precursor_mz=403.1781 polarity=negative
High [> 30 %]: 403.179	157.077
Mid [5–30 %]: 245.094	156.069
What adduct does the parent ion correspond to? [M-H]-
MolecularFormula: C23H24N4O3
Precursor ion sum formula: C23H23N4O3-
Main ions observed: 245.094 C13H13N2O3-; 157.077 C10H9N2-; 156.069 C10H8N2-
Can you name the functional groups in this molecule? amide, benzene ring, morpholine, pyrazole
Compound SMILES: N(C(=O)Cc1ccc(-n2cccn2)cc1)c1ccc(CC(=O)N2CCOCC2)cc1
Which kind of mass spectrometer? Bruker timsTOF Pro 2
Energy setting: 20/40/60 eV combined
Collision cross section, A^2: 211.9
